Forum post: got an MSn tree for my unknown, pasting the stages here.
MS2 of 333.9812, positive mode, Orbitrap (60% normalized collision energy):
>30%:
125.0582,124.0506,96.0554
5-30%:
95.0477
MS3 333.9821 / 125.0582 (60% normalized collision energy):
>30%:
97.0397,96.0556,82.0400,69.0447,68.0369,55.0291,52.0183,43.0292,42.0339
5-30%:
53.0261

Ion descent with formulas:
C11H10Cl2N3O3S+, minus C6H3Cl2O2S gives C5H7N3O+
Give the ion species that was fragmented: [M+H]+
Best-fit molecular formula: C11H9Cl2N3O3S
Structure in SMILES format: COc1nccnc1NS(=O)(=O)c1cccc(Cl)c1Cl
